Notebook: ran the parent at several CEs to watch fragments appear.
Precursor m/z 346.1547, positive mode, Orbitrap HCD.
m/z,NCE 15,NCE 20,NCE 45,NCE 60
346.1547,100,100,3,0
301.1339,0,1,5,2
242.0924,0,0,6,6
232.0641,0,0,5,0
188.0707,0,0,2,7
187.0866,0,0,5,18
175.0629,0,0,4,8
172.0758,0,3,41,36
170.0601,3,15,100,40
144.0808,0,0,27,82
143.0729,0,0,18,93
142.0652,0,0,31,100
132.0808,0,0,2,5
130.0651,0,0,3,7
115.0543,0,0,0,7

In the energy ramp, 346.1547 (C21H20N3O2+) starts as the base peak and 142.0652 (C10H8N+) ends as it.
PRECURSOR_TYPE:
[M+H]+
Fragmentation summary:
187.0866 C11H11N2O+, 172.0758 C11H10NO+, 170.0601 C11H8NO+, 144.0808 C10H10N+, 143.0729 C10H9N+, 142.0652 C10H8N+
MolecularFormula:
C21H19N3O2
Structure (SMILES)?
Cc1ccnc2ccc(C(=O)N3Cc4ccccc4CC3C(N)=O)cc12
